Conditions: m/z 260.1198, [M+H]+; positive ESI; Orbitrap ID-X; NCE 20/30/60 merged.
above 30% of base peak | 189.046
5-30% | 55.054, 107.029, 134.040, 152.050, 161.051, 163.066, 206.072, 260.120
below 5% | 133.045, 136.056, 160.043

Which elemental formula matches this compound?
C14H14FN3O
Top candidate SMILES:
C1(CNC(=O)c2cc(-c3ccn[nH]3)ccc2F)CC1
